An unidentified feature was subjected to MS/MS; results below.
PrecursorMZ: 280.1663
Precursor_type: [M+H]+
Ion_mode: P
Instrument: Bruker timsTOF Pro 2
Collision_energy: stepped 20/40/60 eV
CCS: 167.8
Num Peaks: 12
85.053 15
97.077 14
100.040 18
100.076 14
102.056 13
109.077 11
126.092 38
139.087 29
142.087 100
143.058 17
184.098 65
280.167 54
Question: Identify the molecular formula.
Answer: C14H21N3O3
Question: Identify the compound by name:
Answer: 1-[3-(3,5-dimethyl-1H-pyrazol-4-yl)morpholin-4-yl]-2-(prop-2-en-1-yloxy)ethan-1-one
Question: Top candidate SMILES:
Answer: Cc1n[nH]c(C)c1C1COCCN1C(=O)COCC=C
